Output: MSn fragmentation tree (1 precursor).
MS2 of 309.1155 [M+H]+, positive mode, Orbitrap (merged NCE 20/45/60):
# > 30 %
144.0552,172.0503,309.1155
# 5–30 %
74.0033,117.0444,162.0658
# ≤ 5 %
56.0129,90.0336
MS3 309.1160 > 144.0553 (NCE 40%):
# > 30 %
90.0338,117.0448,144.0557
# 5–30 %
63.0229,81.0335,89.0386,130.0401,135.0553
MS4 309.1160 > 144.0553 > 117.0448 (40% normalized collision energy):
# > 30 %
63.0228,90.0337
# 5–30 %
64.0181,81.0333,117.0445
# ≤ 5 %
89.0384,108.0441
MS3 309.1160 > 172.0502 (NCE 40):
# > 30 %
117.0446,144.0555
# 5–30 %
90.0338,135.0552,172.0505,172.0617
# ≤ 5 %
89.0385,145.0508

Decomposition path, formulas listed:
C14H15F2N4O2+ -(C6H9F2NO2)-> C8H6N3+ -(CHN)-> C7H5N2+
C14H15F2N4O2+ -(C5H9F2NO)-> C9H6N3O+
Question: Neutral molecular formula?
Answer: C14H14F2N4O2
Question: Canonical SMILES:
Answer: O=C(c1ccc(-c2ncn[nH]2)cc1)N1CCOC(C(F)F)C1
